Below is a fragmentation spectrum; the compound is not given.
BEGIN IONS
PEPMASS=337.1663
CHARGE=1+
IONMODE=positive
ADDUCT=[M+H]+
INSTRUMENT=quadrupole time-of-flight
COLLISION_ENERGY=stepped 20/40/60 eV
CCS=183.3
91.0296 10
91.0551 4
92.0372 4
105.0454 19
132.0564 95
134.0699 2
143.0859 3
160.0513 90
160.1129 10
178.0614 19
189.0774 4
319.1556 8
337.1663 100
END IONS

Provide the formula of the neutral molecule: C19H20N4O2. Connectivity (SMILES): Cc1nc2c(C(=O)N3CCC(CO)(c4ccccc4)C3)ccnc2[nH]1.
